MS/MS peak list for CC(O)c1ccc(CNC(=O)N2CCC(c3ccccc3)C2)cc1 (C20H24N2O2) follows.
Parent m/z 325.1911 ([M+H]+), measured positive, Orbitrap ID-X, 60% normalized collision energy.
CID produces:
over 30%: m/z 131.0852 / 43.0177 / 91.0539
5 to 30%: m/z 117.0695
